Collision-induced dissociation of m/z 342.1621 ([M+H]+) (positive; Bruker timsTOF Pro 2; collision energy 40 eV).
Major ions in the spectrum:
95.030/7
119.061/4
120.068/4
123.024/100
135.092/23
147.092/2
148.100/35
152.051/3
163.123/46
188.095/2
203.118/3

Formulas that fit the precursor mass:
C19H20FN3O2 (+2.5 ppm), C12H28N3O4PS (+3.0 ppm), C19H23N3OS (-4.0 ppm), C15H29Cl2NO3 (+7.0 ppm); 45 CHNOPSFCl formulas within 10 ppm
Assigned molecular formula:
C19H20FN3O2
MS2 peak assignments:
203.118 C12H15N2O+, 163.123 C10H15N2+, 148.100 C9H12N2+, 135.092 C8H11N2+, 123.024 C7H4FO+, 120.068 C7H8N2+, 95.030 C6H4F+
Total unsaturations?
11
Putative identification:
4-fluoro-N-[2-(5-methyl-2,3,4,5-tetrahydro-1H-1,5-benzodiazepin-1-yl)-2-oxoethyl]benzamide
Structure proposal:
CN1CCCN(C(=O)CNC(=O)c2ccc(F)cc2)c2ccccc21
